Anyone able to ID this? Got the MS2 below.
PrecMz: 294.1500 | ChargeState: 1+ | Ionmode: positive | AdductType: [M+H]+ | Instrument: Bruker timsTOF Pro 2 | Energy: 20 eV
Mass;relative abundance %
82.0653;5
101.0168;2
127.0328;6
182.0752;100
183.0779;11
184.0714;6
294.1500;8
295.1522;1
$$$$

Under [M+H]+, neutral M equals 294.1500 - 1.0073 = 293.1427 Da.
Only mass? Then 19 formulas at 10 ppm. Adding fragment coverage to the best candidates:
C12H19N7S +1.6 ppm, 86%
C9H20FN7OS -2.3 ppm, 86%
C10H21FN5O2P +3.5 ppm, 86%
C9H17F2N7O2 +5.3 ppm, 86%
Coverage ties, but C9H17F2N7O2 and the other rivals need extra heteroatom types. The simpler C12H19N7S is right (+1.6 ppm; RDBE 7).
Candidate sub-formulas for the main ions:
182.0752 C8H12N3S+, loss of C4H8N4
127.0328 C5H7N2S+, loss of C7H13N5
82.0653 C5H8N+, loss of C7H12N6S
Q: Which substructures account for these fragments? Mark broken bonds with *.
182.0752 *CN1CCN(c2nccs2)CC1
The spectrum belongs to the C12H19N7S compound C(c1nnnn1CCC)N1CCN(c2nccs2)CC1.
